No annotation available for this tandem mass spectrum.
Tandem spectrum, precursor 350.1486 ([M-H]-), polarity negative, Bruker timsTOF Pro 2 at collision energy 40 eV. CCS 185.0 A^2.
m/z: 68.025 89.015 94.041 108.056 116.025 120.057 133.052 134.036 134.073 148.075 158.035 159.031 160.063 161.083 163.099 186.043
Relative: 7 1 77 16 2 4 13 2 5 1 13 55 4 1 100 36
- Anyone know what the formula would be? C16H17N9O
- Elucidated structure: O=C(Nc1cccnc1-n1cncn1)N1CCN(c2cnccn2)CC1
- Any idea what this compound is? 4-(pyrazin-2-yl)-N-[2-(1H-1,2,4-triazol-1-yl)pyridin-3-yl]piperazine-1-carboxamide
